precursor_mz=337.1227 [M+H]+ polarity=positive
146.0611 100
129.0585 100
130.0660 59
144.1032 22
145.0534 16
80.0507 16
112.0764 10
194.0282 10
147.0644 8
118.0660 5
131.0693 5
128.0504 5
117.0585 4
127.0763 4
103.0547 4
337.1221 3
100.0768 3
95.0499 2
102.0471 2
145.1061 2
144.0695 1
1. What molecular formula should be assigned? C16H20N2O4S
2. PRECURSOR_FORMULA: C16H21N2O4S+
3. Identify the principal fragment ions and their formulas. 144.1032 C7H14NO2+, 130.0660 C9H8N+, 129.0585 C9H7N+, 112.0764 C6H10NO+, 80.0507 C5H6N+
4. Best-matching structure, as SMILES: n1ccc2c(S(=O)(=O)N3CC(OC)CC3COC)cccc2c1
5. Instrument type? Bruker timsTOF Pro 2
6. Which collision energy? 40 eV
7. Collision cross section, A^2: 175.4
